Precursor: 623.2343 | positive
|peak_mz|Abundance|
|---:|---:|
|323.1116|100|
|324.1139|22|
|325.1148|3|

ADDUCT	[2M+Na]+
FORMULA	C15H16N4O3
INSTRUMENT	Bruker timsTOF Pro 2
COLLISION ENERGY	20 eV
CCS	229.1
